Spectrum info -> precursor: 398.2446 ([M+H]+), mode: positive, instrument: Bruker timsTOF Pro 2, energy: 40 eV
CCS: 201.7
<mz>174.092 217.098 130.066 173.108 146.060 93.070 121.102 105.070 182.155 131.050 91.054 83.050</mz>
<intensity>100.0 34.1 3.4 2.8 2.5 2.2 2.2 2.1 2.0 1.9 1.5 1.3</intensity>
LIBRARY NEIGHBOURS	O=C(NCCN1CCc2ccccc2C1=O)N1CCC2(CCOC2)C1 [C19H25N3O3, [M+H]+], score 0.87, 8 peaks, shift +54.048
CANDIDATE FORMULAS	C23H31N3O3 (+2.0 ppm), C21H36NO4P (-2.2 ppm), C17H33F2N3O5 (-3.8 ppm), C20H33ClFN5 (-8.9 ppm), C17H36FN3O4S (-9.4 ppm); 49 CHNOPSFCl formulas within 10 ppm
FORMULA	C23H31N3O3
GROUPS	lactam; urea; benzene ring
SMILES	C12(CCC1)CN(C(=O)NCCN1CCc3ccccc3C1=O)C2C1CCOCC1
